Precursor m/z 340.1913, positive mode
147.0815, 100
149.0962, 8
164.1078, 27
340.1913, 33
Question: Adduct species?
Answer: [M+H]+
Question: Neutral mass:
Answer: 339.1834
Question: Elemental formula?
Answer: C21H25NO3
Question: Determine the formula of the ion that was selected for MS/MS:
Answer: C21H26NO3+
Question: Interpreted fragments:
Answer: 164.1078 C10H14NO+; 149.0962 C10H13O+; 147.0815 C10H11O+
Question: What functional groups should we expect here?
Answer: amide; benzene ring
Question: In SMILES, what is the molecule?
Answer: C(CNC(=O)Cc1cccc(OCCC)c1)c1ccc2c(c1)CCO2
Question: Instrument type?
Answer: Bruker timsTOF Pro 2
Question: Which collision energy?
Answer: 20 eV
Question: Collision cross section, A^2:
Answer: 186.5
